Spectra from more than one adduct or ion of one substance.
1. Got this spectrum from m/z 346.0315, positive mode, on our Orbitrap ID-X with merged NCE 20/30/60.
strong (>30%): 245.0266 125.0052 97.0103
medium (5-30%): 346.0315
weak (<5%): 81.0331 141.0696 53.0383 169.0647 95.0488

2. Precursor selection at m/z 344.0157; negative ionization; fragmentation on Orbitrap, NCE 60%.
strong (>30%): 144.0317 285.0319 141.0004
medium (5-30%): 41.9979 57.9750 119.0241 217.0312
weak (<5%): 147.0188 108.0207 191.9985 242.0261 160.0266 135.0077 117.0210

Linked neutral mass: 345.0242 from 346.0315 as [M+H]+, 345.0230 from 344.0157 as [M-H]-
Q: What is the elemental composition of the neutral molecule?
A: C15H11N3O3S2
Q: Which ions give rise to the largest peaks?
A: from the [M+H]+ precursor, 245.0266 C13H9O3S+, 125.0052 C6H5OS+, 97.0103 C5H5S+
Q: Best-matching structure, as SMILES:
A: O=C(Nc1nncs1)c1ccc(S(=O)(=O)c2ccccc2)cc1
Q: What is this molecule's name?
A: 4-Benzenesulfonyl-N-[1,3,4]thiadiazol-2-yl-benzamide
